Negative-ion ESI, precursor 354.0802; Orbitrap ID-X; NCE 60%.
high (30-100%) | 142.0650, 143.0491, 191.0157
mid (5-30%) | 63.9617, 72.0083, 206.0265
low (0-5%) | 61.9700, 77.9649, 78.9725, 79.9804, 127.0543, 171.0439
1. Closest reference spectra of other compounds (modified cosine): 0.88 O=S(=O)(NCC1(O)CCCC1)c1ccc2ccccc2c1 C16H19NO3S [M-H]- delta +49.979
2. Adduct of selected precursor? [M-H]-
3. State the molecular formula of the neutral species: C19H17NO4S
4. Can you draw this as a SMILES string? N(C(Cc1ccccc1)C(=O)O)S(=O)(=O)c1ccc2ccccc2c1
